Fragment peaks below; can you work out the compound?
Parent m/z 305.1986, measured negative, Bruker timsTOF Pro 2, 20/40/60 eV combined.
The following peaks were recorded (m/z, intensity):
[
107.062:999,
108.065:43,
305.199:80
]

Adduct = [M-H]-
Formula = C16H26N4O2
Smiles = Cc1cnccc1NC(=O)NCCCN1CC(C)OC(C)C1
